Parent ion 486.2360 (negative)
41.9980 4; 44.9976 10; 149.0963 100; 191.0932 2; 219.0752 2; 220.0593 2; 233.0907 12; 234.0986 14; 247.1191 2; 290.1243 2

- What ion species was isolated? [M+HCOO]-
- Exact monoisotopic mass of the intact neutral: 441.2376
- Predicted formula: C23H31N5O4
- From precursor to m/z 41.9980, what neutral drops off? C23H32N4O5
- Diagnostic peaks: 41.9980 = cyanate
- Anyone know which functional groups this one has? alcohol, benzene ring, pyrrolidine, imidazole, pyrimidine
- Please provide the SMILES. Cc1ccc(C(C)C)c(OCC(O)Cn2c(N3CCCC3)nc3c2c(=O)[nH]c(=O)n3C)c1
- Instrument: Orbitrap ID-X
- Energy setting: NCE 60%
